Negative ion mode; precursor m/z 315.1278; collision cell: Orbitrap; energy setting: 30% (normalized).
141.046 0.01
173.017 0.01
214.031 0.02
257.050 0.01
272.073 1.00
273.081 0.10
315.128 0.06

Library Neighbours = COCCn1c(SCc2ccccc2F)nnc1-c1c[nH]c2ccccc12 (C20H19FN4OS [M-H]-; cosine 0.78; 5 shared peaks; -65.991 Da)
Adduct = [M-H]-
Candidate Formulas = C16H20N4OS (-2.2 ppm), C10H19F3N4O4 (-2.4 ppm), C9H17FN10S (+2.6 ppm); 22 CHNOPSFCl formulas within 5 ppm
Formula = C16H20N4OS
Precursor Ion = C16H19N4OS-
Fragments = 273.081 C13H13N4OS-, 272.073 C13H12N4OS-
Smiles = c1(-c2nnc(SC(C)C)n2CCOC)c[nH]c2ccccc12
